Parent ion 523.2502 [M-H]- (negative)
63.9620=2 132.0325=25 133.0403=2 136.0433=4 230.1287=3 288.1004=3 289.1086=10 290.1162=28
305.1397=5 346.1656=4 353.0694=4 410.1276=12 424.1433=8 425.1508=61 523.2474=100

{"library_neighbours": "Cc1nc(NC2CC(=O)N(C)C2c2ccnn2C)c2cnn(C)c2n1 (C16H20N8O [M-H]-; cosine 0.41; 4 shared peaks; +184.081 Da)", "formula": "C27H36N6O3S", "precursor_ion": "C27H35N6O3S-", "smiles": "Cc1cnc(Nc2ccc(OCCN3CCCC3)cc2)nc1Nc1cccc(S(=O)(=O)NC(C)(C)C)c1", "name": "Fedratinib", "instrument": "Orbitrap ID-X, MSn scans merged into one pseudo-MS2", "collision_energy": "stepped or merged NCE 20/40/45/60"}
